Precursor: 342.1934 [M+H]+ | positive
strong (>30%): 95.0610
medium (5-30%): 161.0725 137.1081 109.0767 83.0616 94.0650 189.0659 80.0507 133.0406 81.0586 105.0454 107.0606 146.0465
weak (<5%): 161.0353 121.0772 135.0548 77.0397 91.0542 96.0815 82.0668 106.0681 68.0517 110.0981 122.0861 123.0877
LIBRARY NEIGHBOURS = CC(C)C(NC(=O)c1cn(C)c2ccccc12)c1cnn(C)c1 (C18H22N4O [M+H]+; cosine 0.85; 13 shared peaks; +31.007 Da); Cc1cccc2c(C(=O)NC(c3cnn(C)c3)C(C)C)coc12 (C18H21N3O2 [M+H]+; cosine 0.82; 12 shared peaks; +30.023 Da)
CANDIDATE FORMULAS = C13H26F3N5S (+0.1 ppm), C17H28ClN3O2 (-2.6 ppm), C18H23N5O2 (+2.8 ppm), C12H25F2N5O4 (-3.9 ppm); 32 CHNOPSFCl formulas within 10 ppm
FORMULA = C18H23N5O2
GROUPS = amide; benzene ring; imidazole; pyrazole
SMILES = CCn1c(=O)[nH]c2ccc(C(=O)NC(c3cnn(C)c3)C(C)C)cc21
INSTRUMENT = Bruker timsTOF Pro 2
COLLISION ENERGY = 60 eV
CCS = 196.9
